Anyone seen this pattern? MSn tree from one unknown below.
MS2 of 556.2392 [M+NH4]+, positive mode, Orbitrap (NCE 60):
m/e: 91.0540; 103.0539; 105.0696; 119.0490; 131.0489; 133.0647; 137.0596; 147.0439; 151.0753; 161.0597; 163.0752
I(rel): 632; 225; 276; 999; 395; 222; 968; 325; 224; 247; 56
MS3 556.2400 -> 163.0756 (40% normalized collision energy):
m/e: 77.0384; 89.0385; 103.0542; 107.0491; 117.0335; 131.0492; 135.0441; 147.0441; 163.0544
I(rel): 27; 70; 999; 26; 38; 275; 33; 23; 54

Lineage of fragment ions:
C26H38NO12+ -(C16H27NO10)-> C10H11O2+
{"formula": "C26H34O12", "class": "Organic oxygen compounds > Organooxygen compounds > Carbohydrates and carbohydrate conjugates", "smiles": "COc1ccc(C(OC2OC(CO)C(O)C(O)C2O)C(CO)Oc2ccc(C=CCO)cc2OC)cc1O"}
